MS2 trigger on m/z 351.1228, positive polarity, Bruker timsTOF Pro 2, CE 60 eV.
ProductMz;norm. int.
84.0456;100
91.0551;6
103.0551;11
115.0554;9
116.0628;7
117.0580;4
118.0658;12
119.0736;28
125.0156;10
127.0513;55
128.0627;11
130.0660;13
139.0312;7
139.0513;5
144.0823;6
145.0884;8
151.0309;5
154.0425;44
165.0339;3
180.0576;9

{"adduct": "[M+H]+", "formula": "C16H19ClN4O3", "smiles": "O=C1CCN(CC(=O)N2CCNCC2c2cccc(Cl)c2)C(=O)N1", "name": "1-{2-[2-(3-chlorophenyl)piperazin-1-yl]-2-oxoethyl}-1,3-diazinane-2,4-dione"}
